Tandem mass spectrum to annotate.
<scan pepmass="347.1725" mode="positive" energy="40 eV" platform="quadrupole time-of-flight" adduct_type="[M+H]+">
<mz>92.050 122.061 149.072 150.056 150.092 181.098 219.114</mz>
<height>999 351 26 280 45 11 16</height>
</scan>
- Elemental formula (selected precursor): C17H23N4O4+
- Assigned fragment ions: 150.092 C9H12NO+, 150.056 C8H8NO2+, 122.061 C7H8NO+, 92.050 C6H6N+
- From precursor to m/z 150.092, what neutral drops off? C8H11N3O3
- Formula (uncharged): C17H22N4O4
- Predicted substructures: amide; methoxy; pyridine; pyrazole
- Any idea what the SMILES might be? CCn1cc(OC2COCC2NC(=O)c2ncc(C)cc2OC)cn1
